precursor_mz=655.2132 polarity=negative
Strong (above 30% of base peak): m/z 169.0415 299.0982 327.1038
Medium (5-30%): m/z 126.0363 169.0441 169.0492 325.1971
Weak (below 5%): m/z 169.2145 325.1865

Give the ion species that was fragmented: [2M-H]-
Monoisotopic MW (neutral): 328.1106
What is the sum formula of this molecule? C15H16N6OS
Identify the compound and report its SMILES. CCCc1ncc(C(=O)NCc2ccc(-c3nnn[nH]3)cc2)s1
Q: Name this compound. 2-propyl-N-{[4-(1H-1,2,3,4-tetrazol-5-yl)phenyl]methyl}-1,3-thiazole-5-carboxamide
Which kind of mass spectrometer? Bruker timsTOF Pro 2
CE: 40 eV
Collision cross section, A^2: 257.5
